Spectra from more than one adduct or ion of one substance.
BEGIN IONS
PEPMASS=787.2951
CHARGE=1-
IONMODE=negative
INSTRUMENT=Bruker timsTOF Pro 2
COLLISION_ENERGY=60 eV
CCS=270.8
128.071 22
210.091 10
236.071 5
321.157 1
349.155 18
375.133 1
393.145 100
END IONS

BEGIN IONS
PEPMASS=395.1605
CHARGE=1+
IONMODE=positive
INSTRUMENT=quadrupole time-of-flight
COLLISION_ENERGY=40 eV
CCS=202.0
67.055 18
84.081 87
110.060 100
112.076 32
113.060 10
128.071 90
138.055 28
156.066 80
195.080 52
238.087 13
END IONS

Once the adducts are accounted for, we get 394.1512 from 787.2951 as [2M-H]-; 394.1532 from 395.1605 as [M+H]+.
1. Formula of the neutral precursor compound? C22H22N2O5
2. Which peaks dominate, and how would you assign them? from the [M+H]+ precursor, 195.080 C14H11O+, 156.066 C7H10NO3+, 128.071 C6H10NO2+, 110.060 C6H8NO+, 84.081 C5H10N+
3. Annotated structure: O=C(Nc1cccc(-c2ccc3c(c2)CCO3)c1)C(=O)N1CCC(C(=O)O)CC1
4. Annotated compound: 1-({[3-(2,3-dihydro-1-benzofuran-5-yl)phenyl]carbamoyl}carbonyl)piperidine-4-carboxylic acid
